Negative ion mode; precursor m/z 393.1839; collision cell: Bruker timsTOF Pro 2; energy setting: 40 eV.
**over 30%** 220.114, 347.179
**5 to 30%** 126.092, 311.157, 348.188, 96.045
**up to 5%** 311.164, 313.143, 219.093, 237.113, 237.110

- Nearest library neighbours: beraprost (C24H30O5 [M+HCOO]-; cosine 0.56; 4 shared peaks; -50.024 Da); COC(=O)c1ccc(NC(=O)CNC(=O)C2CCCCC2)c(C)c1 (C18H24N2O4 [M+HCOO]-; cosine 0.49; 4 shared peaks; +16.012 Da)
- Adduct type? [M+HCOO]-
- Neutral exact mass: 348.1849
- What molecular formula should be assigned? C19H25FN2O3
- Which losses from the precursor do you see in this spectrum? CH2O2 (formic acid from the adduct) to 347.179
- Structure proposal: NC(=O)C1(O)CCN(C(=O)C2(c3ccc(F)cc3)CCCCC2)CC1
